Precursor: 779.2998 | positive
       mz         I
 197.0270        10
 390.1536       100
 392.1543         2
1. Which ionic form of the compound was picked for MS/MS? [2M+H]+
2. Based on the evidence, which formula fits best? C21H24FNO3S
3. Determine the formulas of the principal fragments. 390.1536 C21H25FNO3S+; 197.0270 C9H9O3S+
4. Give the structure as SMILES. Cc1ccc(S(C)(=O)=O)cc1C(=O)N1CCCC1(C)Cc1ccccc1F
5. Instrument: Bruker timsTOF Pro 2
6. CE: 40 eV
7. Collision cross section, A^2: 261.4
